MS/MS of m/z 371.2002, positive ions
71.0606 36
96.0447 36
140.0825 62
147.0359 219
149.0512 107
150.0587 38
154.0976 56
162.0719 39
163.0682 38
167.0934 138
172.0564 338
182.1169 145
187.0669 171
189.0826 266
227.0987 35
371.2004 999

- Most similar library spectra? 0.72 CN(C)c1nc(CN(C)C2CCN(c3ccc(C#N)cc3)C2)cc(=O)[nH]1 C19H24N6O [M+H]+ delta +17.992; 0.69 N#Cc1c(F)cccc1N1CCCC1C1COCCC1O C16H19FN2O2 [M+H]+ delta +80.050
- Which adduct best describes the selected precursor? [M+H]+
- Formula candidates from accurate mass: C19H23FN6O (+3.2 ppm), C14H26N8O2S (+8.1 ppm), C15H34N2O4S2 (-8.3 ppm), C21H26N2O4 (+9.9 ppm); 59 CHNOPSFCl formulas within 10 ppm
- Provide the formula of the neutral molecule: C19H23FN6O
- Major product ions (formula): 189.0826 C11H10FN2+; 172.0564 C11H7FN+; 147.0359 C8H4FN2+
- Loss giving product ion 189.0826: C8H14N4O
- Total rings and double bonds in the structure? 11
- Structure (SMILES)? CN(C)c1nc(CN(C)C2CCN(c3cccc(F)c3C#N)C2)cc(=O)[nH]1
- MS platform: Bruker timsTOF Pro 2
- Energy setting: 20/40/60 eV combined
- Collision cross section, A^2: 184.1
